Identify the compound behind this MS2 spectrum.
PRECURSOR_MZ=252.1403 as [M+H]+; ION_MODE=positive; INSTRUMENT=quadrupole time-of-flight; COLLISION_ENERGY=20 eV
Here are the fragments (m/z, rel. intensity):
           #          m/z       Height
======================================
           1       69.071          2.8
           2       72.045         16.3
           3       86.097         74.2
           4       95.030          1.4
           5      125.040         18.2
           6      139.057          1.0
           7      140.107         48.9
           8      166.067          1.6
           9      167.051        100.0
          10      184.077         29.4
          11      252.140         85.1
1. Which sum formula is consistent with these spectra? C14H18FNO2
2. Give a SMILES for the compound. O=C(CCOc1ccc(F)cc1)NC1CCCC1
